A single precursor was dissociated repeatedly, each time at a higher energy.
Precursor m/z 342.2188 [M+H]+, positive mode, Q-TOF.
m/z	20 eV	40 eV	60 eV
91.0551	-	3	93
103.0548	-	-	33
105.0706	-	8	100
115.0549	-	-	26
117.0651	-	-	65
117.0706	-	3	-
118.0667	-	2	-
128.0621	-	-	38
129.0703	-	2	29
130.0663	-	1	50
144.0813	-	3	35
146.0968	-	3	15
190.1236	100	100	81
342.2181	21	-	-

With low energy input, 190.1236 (C12H16NO+) is the prominent product ion; with high energy input, 105.0706 (C8H9+) is.
{"fragments": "190.1236 C12H16NO+, 146.0968 C10H12N+, 144.0813 C10H10N+, 130.0663 C9H8N+, 129.0703 C10H9+, 128.0621 C10H8+, 115.0549 C9H7+, 105.0706 C8H9+", "formula": "C20H27N3O2", "smiles": "c1ccc(C(CN2CCOCC2)NCc2noc3c2CCCC3)cc1"}
